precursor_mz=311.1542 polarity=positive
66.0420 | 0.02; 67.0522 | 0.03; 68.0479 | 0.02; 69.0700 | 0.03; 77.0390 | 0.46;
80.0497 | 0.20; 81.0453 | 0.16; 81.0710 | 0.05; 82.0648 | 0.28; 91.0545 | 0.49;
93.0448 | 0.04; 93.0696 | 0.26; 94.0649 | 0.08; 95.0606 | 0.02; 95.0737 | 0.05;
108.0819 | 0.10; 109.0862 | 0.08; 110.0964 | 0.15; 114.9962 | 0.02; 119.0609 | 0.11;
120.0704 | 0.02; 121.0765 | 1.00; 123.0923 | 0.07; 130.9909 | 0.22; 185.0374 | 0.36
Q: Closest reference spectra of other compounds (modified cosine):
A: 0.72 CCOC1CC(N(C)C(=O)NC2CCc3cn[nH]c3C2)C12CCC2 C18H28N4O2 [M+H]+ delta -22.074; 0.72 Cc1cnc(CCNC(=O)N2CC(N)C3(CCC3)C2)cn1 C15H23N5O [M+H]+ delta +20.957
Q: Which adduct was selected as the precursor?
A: [M+H]+
Q: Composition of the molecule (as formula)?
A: C14H22N4O2S
Q: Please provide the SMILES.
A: NC1CC(NS(=O)(=O)c2cnn(CC3CC3)c2)C12CCC2
Q: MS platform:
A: Bruker timsTOF Pro 2
Q: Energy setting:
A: 40 eV
Q: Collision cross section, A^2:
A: 178.2
